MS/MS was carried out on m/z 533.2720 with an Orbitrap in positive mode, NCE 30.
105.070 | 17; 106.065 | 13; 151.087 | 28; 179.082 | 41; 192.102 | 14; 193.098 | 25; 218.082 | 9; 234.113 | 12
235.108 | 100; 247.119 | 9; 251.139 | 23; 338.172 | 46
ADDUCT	[M+NH4]+
CANDIDATE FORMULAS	C25H33N5O7 (+0.3 ppm), C22H37ClF3N3O5 (+1.5 ppm), C18H36ClF2N9O2S (+2.4 ppm), C30H39Cl2NO2 (+4.6 ppm); 124 CHNOPSFCl formulas within 5 ppm
FORMULA	C25H33N5O7
GROUPS	carboxylic acid; amide; alcohol; benzene ring
SMILES	CCC(NC(=O)CC(NC(=O)C(CO)NC(=O)C(CC)NC(=O)c1ccc[nH]1)c1ccccc1)C(=O)O
NAME	Asterinin D
MAIN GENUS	Aster
